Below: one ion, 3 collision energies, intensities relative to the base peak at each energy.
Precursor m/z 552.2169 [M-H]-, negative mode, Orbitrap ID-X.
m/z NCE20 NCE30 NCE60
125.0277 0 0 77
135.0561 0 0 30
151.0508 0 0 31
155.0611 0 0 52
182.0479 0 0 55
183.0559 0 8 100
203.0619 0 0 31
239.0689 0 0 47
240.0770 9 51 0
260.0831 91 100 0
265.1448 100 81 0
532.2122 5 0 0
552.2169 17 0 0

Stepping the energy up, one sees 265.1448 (C16H17N4-) lose its lead to 183.0559 (C11H7N2O-).
Molecular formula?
C30H28FN7O3
What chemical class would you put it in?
Organic oxygen compounds > Organooxygen compounds > Ethers
What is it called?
Rebastinib
Report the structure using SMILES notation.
CNC(=O)c1cc(Oc2ccc(NC(=O)Nc3cc(C(C)(C)C)nn3-c3ccc4ncccc4c3)c(F)c2)ccn1
